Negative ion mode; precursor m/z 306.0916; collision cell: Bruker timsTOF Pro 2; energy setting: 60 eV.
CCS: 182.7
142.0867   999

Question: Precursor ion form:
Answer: [M-H]-
Question: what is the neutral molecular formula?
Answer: C14H17N3O3S
Question: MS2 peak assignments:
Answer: 142.0867 C7H12NO2-
Question: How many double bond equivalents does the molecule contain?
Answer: 8
Question: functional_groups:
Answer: carboxylic acid, amide, imidazole, thiazole
Question: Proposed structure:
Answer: O=C(Cc1cn2ccsc2n1)NC1(C(=O)O)CCCCC1
